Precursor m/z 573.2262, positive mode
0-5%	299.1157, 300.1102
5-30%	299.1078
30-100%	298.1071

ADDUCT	[2M+Na]+
NEUTRAL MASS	275.1182
FORMULA	C13H14FN5O
FRAGMENTS	298.1071 C13H14FN5NaO+
INSTRUMENT	Bruker timsTOF Pro 2
COLLISION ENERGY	40 eV
CCS	229.2
